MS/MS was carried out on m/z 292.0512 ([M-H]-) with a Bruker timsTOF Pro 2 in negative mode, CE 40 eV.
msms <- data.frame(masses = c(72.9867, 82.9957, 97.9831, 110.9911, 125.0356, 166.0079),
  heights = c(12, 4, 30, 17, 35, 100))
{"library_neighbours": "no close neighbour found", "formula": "C11H11N5O3S", "rdbe": "9", "smiles": "NC(=O)C1(NC(=O)Nc2nnc(-c3ccco3)s2)CC1"}
